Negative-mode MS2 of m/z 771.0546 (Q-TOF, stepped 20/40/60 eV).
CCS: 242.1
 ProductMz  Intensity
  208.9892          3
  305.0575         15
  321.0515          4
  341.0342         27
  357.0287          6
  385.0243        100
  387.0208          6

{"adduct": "[2M-H]-", "neutral_mass": "386.0315", "formula": "C13H14ClF3N2O4S", "groups": "carboxylic acid, tertiary amine, sulfonamide, benzene ring, piperazine, trifluoromethyl, aryl chloride", "smiles": "O=C(O)CN1CCN(S(=O)(=O)c2cc(C(F)(F)F)ccc2Cl)CC1"}
